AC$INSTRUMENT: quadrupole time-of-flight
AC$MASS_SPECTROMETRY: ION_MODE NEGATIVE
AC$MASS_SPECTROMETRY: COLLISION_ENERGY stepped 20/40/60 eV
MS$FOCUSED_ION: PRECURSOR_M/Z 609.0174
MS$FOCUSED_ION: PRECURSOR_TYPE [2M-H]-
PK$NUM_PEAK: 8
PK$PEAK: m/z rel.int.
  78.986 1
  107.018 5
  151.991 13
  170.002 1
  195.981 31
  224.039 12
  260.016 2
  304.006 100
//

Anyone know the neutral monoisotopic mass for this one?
305.0125
Suggest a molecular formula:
C11H12ClNO5S
Which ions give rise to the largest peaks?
304.006 C11H11ClNO5S-; 195.981 C8H3ClNO3-; 151.991 C7H3ClNO-
Proposed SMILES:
CC(C(=O)Nc1cc(Cl)cc(C(=O)O)c1)S(C)(=O)=O
